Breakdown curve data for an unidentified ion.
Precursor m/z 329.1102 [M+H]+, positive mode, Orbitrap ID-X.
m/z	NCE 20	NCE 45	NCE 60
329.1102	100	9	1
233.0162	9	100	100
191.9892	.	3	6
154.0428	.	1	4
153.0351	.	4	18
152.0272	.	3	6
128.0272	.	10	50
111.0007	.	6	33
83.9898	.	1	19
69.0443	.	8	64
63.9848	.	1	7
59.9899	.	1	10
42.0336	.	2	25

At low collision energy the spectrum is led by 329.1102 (C13H21N4O2S2+); at high energy, 233.0162 (C6H9N4O2S2+) takes over.
Fragments	233.0162 C6H9N4O2S2+; 153.0351 C6H7N3S+; 59.9899 CH2NS+; 42.0336 C2H4N+
Formula	C13H20N4O2S2
Smiles	Cc1nn2c(S(=O)(=O)NC3CCCCCC3)c(C)nc2s1
